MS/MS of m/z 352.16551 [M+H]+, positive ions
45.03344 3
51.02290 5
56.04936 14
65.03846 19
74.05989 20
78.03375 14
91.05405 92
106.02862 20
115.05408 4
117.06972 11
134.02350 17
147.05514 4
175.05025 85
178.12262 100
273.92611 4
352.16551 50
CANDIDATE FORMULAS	C20H21N3O3 (-0.2 ppm), C10H19F2N9O3 (+1.0 ppm), C14H22N7O2P (+2.8 ppm), C9H24ClF2N7O3 (-4.2 ppm), C17H28ClF2NS (-4.8 ppm); 27 CHNOPSFCl formulas within 5 ppm
FORMULA	C20H21N3O3
SMILES	Cc1nc2cc(NC(=O)N3CCOC(Cc4ccccc4)C3)ccc2o1
INSTRUMENT	Orbitrap ID-X, MSn scans merged into one pseudo-MS2
COLLISION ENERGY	NCE 15/20/30/40/60 merged
